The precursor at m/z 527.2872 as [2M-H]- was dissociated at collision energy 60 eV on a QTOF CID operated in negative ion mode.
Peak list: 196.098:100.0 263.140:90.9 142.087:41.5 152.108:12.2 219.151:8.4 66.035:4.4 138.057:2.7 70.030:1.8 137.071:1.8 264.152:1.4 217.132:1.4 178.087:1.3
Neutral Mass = 264.1474
Precursor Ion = C28H39N4O6-
Fragments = 263.140 C14H19N2O3-, 219.151 C13H19N2O-, 196.098 C10H14NO3-, 152.108 C9H14NO-, 142.087 C7H12NO2-
Formula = C14H20N2O3
Rdbe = 6
Groups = carboxylic acid, amide
Smiles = OC(=O)C1CCC(NC(=O)CCn2cccc2)CC1
Name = 4-[3-(1H-pyrrol-1-yl)propanamido]cyclohexane-1-carboxylic acid
